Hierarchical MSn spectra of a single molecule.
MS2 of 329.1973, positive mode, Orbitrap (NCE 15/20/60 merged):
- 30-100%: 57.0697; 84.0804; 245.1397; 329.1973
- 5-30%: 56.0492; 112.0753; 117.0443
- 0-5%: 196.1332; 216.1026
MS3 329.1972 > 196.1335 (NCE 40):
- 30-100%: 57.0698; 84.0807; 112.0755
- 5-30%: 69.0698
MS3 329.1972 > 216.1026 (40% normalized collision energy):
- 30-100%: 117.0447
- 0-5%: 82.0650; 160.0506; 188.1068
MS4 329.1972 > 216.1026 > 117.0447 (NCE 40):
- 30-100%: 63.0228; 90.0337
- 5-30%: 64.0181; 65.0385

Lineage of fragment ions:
C18H25N4O2+ -(C7H7N3)-> C11H18NO2+
How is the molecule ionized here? [M+H]+. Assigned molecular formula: C18H24N4O2. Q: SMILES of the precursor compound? C(NC(=O)C1CCCN(C(=O)C(C)CC)C1)c1ccnc(C#N)c1.
